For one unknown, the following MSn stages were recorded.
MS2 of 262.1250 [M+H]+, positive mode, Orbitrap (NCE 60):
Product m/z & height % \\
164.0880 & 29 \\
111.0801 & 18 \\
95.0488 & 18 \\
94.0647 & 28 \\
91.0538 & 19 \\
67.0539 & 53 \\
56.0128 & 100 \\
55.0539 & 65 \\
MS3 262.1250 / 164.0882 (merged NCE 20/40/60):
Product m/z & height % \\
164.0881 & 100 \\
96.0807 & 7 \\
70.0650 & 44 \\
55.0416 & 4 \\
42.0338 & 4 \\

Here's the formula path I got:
C12H18F2NO3+, minus C5H6O2 gives C7H12F2NO+
- Deduce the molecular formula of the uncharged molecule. C12H17F2NO3
- SMILES: CC1(C)OCC2CC21C(=O)N1CC(OC(F)F)C1
